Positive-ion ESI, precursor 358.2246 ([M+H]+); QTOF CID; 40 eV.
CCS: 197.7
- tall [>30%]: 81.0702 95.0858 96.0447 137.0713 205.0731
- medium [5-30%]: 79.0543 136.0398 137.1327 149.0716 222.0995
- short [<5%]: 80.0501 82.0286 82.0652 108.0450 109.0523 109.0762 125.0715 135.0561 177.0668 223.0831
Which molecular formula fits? C19H27N5O2
Title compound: N-(decahydronaphthalen-2-yl)-5-methyl-1-[(3-methyl-1,2-oxazol-5-yl)methyl]-1H-1,2,3-triazole-4-carboxamide
2D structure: n1nn(Cc2cc(C)no2)c(C)c1C(=O)NC1CCC2CCCCC2C1
